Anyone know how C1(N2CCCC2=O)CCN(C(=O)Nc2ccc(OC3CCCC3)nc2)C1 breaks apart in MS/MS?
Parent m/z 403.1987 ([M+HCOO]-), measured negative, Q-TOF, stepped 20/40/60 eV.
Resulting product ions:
strong (30-100%): 357.1941,288.1235
medium (5-30%): 135.0194,244.1087,153.1031
weak (0-5%): 160.0634,84.0458,159.0580,272.1420,204.0759
